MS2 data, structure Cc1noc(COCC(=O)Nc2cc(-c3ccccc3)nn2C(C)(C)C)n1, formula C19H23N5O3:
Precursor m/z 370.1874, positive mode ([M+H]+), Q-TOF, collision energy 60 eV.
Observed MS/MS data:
77.0397 (10, C6H5+), 91.0554 (6), 97.0408 (90, C4H5N2O+), 103.0556 (6), 104.0508 (27, C7H6N+), 115.0547 (16), 116.0506 (11), 118.0664 (23), 127.0519 (10, C5H7N2O2+), 128.0510 (25, C9H6N+), 130.0661 (15), 131.0623 (13), 143.0613 (40, C9H7N2+), 144.0686 (35, C9H8N2+), 145.0771 (30, C9H9N2+), 155.0612 (10), 159.0802 (8), 160.0880 (32, C9H10N3+), 170.0723 (14, C10H8N3+), 172.0879 (100, C10H10N3+)
